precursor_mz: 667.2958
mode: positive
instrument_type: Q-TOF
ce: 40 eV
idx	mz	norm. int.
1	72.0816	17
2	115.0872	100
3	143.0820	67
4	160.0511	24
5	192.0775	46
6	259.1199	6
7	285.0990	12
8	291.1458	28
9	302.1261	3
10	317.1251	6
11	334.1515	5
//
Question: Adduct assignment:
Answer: [2M+H]+
Question: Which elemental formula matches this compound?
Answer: C15H19N5O4
Question: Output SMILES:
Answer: COC(=O)c1n[nH]c2ccc(NC(=O)C(CCC)NC(N)=O)cc12
Question: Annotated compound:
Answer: methyl 5-[(2R)-2-(carbamoylamino)pentanamido]-1H-indazole-3-carboxylate
